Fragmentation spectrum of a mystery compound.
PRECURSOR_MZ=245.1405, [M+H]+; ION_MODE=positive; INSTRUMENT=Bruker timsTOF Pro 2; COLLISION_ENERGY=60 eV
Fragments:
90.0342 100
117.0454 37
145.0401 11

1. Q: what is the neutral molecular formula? C13H16N4O
2. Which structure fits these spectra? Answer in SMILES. CC1CNCCN1C(=O)c1cccc2cn[nH]c12
